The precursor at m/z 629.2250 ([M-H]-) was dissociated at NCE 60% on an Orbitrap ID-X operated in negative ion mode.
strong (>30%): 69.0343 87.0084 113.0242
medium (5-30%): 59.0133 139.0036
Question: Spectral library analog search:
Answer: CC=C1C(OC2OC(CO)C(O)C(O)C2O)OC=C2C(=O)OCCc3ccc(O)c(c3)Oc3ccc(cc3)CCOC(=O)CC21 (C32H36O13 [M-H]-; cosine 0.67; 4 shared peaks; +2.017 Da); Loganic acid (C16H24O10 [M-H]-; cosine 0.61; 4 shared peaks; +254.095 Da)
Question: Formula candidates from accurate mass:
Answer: C18H35F5N10O7S (-1.3 ppm), C32H38O13 (+1.6 ppm), C29H36ClFN8O3S (+3.0 ppm), C25H43FN2O11S2 (+4.8 ppm); 422 CHNOPSFCl formulas within 5 ppm
Question: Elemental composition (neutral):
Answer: C32H38O13
Question: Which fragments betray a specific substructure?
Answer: 113.0242 = hexuronic-acid or hexose ring fragment; 59.0133 = acetate or sugar cross-ring ion
Question: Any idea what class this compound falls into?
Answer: Lipids and lipid-like molecules > Prenol lipids > Terpene glycosides
Question: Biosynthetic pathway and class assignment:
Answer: Terpenoids; Monoterpenoids; Secoiridoid monoterpenoids
Question: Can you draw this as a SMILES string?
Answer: CC=C1C(OC2OC(CO)C(O)C(O)C2O)OC=C(C(=O)OCCc2ccc(O)cc2)C1CC(=O)OCCc1ccc(O)cc1
Question: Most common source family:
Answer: Oleaceae
